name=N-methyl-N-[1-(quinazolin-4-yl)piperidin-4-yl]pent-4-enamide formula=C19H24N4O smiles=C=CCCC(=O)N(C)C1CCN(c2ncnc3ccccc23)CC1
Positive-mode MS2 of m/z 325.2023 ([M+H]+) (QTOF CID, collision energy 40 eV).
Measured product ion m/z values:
70.0659 3
129.0454 3
131.0608 4
146.0722 2
158.0717 100
180.1388 10
184.0873 7
212.1193 24
243.1609 5
325.2039 5
Collision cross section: 177.4
